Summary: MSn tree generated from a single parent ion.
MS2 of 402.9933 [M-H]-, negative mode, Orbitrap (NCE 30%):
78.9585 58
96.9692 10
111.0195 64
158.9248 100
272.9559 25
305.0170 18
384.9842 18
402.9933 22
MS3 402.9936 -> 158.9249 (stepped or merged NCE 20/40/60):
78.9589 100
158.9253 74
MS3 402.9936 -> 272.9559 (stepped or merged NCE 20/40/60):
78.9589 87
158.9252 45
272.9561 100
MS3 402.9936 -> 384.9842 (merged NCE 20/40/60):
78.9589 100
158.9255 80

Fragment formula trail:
C9H13N2O12P2- -(C9H12N2O6)-> HO6P2-
C9H13N2O12P2- -(H2O)-> C9H11N2O11P2-
{"formula": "C9H14N2O12P2", "smiles": "O=c1ccn(C2OC(COP(=O)(O)OP(=O)(O)O)C(O)C2O)c(=O)[nH]1", "name": "UDP"}
